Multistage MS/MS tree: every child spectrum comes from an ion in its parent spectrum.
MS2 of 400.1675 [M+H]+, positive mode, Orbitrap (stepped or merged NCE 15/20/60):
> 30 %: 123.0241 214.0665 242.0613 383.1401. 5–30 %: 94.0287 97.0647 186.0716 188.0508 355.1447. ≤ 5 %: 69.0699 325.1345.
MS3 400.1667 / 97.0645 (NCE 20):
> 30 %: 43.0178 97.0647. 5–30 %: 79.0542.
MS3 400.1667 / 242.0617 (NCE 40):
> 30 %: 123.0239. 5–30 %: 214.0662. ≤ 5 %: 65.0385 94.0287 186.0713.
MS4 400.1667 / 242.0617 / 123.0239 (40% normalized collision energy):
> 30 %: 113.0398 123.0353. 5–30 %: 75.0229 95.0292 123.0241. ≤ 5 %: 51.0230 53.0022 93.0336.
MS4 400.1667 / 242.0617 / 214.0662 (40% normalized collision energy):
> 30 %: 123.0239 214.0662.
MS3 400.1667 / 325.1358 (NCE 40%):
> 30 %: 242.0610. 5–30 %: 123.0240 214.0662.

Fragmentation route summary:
C21H23FN3O4+, minus C15H14FN3O3 gives C6H9O+
C21H23FN3O4+, minus C7H14N2O2 gives C14H9FNO2+, minus C7H5NO gives C7H4FO+
C21H23FN3O4+, minus C7H14N2O2 gives C14H9FNO2+, minus CO gives C13H9FNO+
C21H23FN3O4+, minus C2H5NO2 gives C19H18FN2O2+
Formula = C21H22FN3O4
Smiles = NC(=O)C1(CNC(=O)c2cccc(NC(=O)c3ccc(F)cc3)c2)CCOCC1
